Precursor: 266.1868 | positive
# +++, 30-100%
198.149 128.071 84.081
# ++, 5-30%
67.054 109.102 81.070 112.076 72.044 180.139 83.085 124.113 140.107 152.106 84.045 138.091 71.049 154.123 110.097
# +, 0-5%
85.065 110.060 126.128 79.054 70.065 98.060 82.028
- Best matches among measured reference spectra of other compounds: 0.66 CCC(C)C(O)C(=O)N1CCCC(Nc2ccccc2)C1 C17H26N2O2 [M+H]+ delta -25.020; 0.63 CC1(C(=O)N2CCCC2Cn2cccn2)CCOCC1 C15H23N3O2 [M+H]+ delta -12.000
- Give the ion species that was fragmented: [M+H]+
- Formula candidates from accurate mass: C14H23N3O2 (+1.9 ppm), C11H24FN3O3 (-2.4 ppm), C12H28NO3P (-4.4 ppm), C9H24ClN7 (+5.1 ppm), C7H20FN9O (+7.7 ppm); 7 CHNOPSFCl formulas within 10 ppm
- Deduce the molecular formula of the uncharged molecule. C14H23N3O2
- Molecular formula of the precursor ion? C14H24N3O2+
- Which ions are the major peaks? 198.149 C11H20NO2+; 128.071 C6H10NO2+; 109.102 C8H13+; 84.081 C5H10N+; 67.054 C5H7+
- Diagnostic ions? 84.081 = tetrahydropyridinium (piperidine type)
- SMILES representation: O=C(CCn1ccnc1)N1CCCCC1CC(C)O
- Instrument: Bruker timsTOF Pro 2
- Which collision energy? 40 eV
- CCS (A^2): 164.3
